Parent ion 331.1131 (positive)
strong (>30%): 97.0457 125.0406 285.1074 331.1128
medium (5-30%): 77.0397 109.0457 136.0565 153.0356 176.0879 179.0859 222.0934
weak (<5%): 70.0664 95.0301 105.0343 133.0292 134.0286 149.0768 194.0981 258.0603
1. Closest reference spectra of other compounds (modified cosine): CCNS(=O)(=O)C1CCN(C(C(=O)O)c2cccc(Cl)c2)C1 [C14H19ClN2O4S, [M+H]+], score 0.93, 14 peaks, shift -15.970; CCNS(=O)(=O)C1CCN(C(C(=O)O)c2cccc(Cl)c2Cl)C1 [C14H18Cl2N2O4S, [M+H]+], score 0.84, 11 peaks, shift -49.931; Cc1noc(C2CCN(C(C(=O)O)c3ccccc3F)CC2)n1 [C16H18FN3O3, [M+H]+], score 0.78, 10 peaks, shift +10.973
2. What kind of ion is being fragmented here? [M+H]+
3. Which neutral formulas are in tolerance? C22H15FO2 (+0.7 ppm), C14H19FN2O4S (+2.6 ppm), C14H22N2O3S2 (-4.1 ppm); 75 CHNOPSFCl formulas within 10 ppm
4. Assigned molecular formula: C14H19FN2O4S
5. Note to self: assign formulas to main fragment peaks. 285.1074 C13H18FN2O2S+; 222.0934 C12H13FNO2+; 176.0879 C11H11FN+; 125.0406 C7H6FO+; 97.0457 C6H6F+
6. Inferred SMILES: CCNS(=O)(=O)C1CCN(C(C(=O)O)c2ccccc2F)C1
7. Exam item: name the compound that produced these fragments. 2-[3-(ethylsulfamoyl)pyrrolidin-1-yl]-2-(2-fluorophenyl)acetic acid
8. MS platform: Bruker timsTOF Pro 2
9. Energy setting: stepped 20/40/60 eV
10. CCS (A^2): 169.3
